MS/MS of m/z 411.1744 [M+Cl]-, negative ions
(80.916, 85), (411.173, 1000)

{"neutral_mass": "376.2050", "formula": "C22H29FO4", "instrument": "Orbitrap ID-X", "collision_energy": "stepped or merged NCE 15/20/60"}
